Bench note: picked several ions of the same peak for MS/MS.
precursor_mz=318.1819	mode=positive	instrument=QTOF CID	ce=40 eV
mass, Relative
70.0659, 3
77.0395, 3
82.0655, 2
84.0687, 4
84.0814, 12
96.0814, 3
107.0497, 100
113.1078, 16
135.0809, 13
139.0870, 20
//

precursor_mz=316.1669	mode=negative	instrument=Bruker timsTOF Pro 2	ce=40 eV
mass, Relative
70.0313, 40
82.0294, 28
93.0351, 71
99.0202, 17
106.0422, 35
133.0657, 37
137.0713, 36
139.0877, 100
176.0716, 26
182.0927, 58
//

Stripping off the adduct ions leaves 317.1746 from 318.1819 as [M+H]+, 317.1742 from 316.1669 as [M-H]-.
1. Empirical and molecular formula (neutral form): C17H23N3O3
2. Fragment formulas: from the [M-H]- precursor, 182.0927 C8H12N3O2-; 139.0877 C7H11N2O-; 133.0657 C9H9O-; 93.0351 C6H5O-; 70.0313 C3H4NO-
3. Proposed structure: CC(Cc1ccc(O)cc1)NC(=O)N1CCN(C2CC2)C(=O)C1
